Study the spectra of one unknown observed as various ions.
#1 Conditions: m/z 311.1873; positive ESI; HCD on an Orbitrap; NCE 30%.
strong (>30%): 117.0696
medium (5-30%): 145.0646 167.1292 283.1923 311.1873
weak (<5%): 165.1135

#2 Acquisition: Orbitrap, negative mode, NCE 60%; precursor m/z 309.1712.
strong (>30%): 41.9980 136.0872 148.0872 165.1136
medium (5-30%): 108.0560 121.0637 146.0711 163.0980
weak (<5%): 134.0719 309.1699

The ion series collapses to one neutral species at 310.1800 from 311.1873 as [M+H]+; 310.1785 from 309.1712 as [M-H]-.
- Assigned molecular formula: C18H22N4O
- Major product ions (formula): from the [M-H]- precursor, 165.1136 C8H13N4-; 163.0980 C8H11N4-; 148.0872 C8H10N3-; 136.0872 C7H10N3-; 41.9980 CNO-
- Enter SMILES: Cc1nc(C2CCN(C(=O)C3(c4ccccc4)CC3)CC2)n[nH]1
